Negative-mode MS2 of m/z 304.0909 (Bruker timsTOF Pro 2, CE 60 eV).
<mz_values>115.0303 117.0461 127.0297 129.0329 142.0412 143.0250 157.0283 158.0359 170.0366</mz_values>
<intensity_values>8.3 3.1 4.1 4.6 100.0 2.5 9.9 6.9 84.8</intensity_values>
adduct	[M-H]-
neutral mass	305.0976
formula	C15H13F2N3O2
smiles	N#Cc1ccc2c(c1)N(C(=O)CC1CC(F)(F)C1)CC(=O)N2
